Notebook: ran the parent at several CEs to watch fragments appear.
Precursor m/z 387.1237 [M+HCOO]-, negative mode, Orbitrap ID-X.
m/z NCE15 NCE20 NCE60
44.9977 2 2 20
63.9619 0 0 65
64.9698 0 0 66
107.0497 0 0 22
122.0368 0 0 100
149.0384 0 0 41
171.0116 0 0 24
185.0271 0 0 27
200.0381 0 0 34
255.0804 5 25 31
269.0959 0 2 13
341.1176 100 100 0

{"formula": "C15H22N2O5S", "smiles": "COc1ccc(C)cc1S(=O)(=O)N1CCN(CCC(=O)O)CC1", "name": "3-[4-(2-methoxy-5-methylphenyl)sulfonylpiperazin-1-yl]propanoic acid"}
